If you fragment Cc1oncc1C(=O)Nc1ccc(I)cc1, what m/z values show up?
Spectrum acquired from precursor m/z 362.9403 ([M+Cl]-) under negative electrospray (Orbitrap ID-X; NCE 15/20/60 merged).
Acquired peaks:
41.0027: 2 / 65.9979: 4 / 82.0292: 81 / 126.9043: 22 / 326.9635: 100
